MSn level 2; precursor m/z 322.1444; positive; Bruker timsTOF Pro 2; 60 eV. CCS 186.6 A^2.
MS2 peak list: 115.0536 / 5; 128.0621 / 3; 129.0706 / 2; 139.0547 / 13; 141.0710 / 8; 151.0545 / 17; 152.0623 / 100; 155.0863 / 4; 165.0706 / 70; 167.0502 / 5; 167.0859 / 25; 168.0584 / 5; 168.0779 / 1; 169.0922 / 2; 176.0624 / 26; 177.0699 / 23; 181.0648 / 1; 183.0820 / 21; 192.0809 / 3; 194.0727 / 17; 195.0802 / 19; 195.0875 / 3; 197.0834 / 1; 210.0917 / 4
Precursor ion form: [M+H-H2O]+
Which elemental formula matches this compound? C20H21NO4
Which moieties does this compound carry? carboxylic acid; amide; benzene ring
Any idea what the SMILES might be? CC(C)(CC(=O)Nc1cccc(-c2ccc3c(c2)CCO3)c1)C(=O)O
Name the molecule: 3-{[3-(2,3-dihydro-1-benzofuran-5-yl)phenyl]carbamoyl}-2,2-dimethylpropanoic acid
